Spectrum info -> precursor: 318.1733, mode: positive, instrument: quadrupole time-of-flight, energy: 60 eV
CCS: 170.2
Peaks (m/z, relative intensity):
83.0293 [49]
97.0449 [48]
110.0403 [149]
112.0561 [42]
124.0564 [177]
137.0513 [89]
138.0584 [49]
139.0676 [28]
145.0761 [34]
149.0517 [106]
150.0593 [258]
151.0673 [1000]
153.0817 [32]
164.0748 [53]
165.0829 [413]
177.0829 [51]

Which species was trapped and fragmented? [M+H]+
Neutral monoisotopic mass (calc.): 317.1652
Formula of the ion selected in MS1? C16H21FN5O+
Write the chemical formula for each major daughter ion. 165.0829 C9H10FN2+, 164.0748 C9H9FN2+, 151.0673 C8H8FN2+, 150.0593 C8H7FN2+, 149.0517 C8H6FN2+, 137.0513 C7H6FN2+, 124.0564 C7H7FN+, 110.0403 C6H5FN+
Assignment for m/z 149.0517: C8H6FN2+
Which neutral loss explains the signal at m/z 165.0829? C7H11N3O
Molecular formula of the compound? C16H20FN5O
How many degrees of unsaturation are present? 9
Structural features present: lactam, aniline nitrogen, benzene ring, aryl fluoride
Connectivity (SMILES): CC(C)c1nc(CN2CCC(=O)N(C)c3cc(F)ccc32)n[nH]1
